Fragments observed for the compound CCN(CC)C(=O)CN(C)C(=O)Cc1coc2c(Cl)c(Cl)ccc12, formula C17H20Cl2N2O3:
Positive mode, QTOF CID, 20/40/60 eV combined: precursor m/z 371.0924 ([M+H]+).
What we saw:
74.0968	0.15 = C4H12N+
75.0231	0.03
134.9984	0.11 = C8H4Cl+
136.0078	0.16 = C8H5Cl+
164.0024	0.09
170.9764	0.07 = C8H5Cl2+
192.0009	0.07
198.9714	1.00 = C9H5Cl2O+
226.9670	0.26 = C10H5Cl2O2+
270.0088	0.39 = C12H10Cl2NO2+
298.0032	0.79 = C13H10Cl2NO3+
